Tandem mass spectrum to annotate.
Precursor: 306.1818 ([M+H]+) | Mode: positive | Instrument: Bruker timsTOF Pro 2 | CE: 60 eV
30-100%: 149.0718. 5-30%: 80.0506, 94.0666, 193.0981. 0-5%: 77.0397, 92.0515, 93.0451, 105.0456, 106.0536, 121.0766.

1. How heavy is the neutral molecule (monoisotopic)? 305.1739
2. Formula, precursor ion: C16H24N3O3+
3. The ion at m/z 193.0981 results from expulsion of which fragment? C6H11NO
4. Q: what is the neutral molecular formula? C16H23N3O3
5. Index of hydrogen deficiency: 7
6. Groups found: amide; alcohol; pyrazole
7. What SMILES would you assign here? CC1Cc2c(C(=O)N3CC(O)(C4CC4)C3)nn(C)c2C(C)O1
8. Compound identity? rac-3-cyclopropyl-1-[(5R,7S)-1,5,7-trimethyl-1H,4H,5H,7H-pyrano[3,4-c]pyrazole-3-carbonyl]azetidin-3-ol
